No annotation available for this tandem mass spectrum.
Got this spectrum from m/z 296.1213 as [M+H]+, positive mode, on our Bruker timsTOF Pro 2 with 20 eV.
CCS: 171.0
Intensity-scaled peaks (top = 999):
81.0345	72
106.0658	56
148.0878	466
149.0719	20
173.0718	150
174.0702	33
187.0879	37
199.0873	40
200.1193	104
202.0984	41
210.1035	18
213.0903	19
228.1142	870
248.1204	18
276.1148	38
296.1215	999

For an [M+H]+ ion, the uncharged species has mass 296.1213 - 1.0073 = 295.1140 Da.
My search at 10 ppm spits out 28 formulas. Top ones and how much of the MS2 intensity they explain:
C16H19ClFNO +0.4 ppm, 100%
C7H15F2N9S +0.4 ppm, 100%
C14H15F2N3O2 +2.7 ppm, 100%
C17H14FN3O +6.6 ppm, 100%
C7H12F3N9O +7.9 ppm, 100%
Coverage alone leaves C14H15F2N3O2 and C7H15F2N9S tied. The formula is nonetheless C14H15F2N3O2 (+2.7 ppm, RDBE 8).
My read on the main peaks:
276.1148 C14H15FN3O2+, loss of hydrogen fluoride (FH)
173.0718 C7H10FN2O2+, loss of C7H6FN
Identified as CCc1ccnc(-c2noc(C3CC(OC(F)F)C3)n2)c1 (molecular formula C14H15F2N3O2).
